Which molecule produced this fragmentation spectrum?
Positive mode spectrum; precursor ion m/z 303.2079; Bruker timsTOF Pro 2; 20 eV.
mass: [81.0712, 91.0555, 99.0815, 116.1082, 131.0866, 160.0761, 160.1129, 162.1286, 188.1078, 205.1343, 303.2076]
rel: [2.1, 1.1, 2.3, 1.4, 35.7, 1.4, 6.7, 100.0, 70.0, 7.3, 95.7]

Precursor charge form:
[M+H]+
Composition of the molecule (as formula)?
C18H26N2O2
Give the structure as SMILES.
CN(CC1(c2ccccc2)CC1)C(=O)NC1CCCOCC1
